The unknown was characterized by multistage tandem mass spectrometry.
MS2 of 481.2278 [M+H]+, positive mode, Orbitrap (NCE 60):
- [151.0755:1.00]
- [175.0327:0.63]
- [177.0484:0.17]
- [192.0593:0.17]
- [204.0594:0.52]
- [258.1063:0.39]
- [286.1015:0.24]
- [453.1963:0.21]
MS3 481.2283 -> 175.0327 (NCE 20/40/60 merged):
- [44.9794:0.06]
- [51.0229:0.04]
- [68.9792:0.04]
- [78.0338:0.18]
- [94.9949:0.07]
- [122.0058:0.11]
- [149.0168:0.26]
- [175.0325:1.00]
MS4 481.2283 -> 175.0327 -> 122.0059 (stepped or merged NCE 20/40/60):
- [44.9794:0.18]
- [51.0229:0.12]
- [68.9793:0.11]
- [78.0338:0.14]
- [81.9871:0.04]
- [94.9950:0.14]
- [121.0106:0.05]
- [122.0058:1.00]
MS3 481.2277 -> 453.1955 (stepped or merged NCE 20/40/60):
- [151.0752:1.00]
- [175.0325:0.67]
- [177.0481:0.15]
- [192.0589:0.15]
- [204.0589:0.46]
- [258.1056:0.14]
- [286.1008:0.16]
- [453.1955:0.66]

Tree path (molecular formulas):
C26H33N4O3S+ -(C17H26N2O3)-> C9H7N2S+ -(C3H3N)-> C6H4NS+
C26H33N4O3S+ -(C2H4)-> C24H29N4O3S+
Formula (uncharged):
C26H32N4O3S
Structure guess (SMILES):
COc1cc(CNC(=O)C2CCN(c3nc(C4CCC4)nc4csc(C)c34)CC2)cc(OC)c1
What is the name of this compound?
1-{2-CYCLOBUTYL-5-METHYLTHIENO[3,4-D]PYRIMIDIN-4-YL}-N-[(3,5-DIMETHOXYPHENYL)METHYL]PIPERIDINE-4-CARBOXAMIDE
